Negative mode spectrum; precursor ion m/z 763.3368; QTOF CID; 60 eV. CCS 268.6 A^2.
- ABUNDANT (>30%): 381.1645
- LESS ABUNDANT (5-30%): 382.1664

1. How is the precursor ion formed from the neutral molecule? [2M-H]-
2. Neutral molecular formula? C17H21F3N6O
